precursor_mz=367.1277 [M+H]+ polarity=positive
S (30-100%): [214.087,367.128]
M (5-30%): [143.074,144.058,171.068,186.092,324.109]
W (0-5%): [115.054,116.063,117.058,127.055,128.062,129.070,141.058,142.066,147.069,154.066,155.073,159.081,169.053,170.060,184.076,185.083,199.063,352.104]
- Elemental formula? C18H17F3N2O3
- Key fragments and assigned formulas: 352.104 C17H15F3N2O3+, 324.109 C16H15F3N2O2+, 155.073 C11H9N+
- Name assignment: 1-[5-(4-methoxyphenyl)pyridine-3-carbonyl]-3-(trifluoromethyl)pyrrolidin-3-ol
- Candidate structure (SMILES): COc1ccc(-c2cncc(C(=O)N3CCC(O)(C(F)(F)F)C3)c2)cc1
- Instrument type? Bruker timsTOF Pro 2
- Energy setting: 20/40/60 eV combined
- Collision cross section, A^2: 189.1
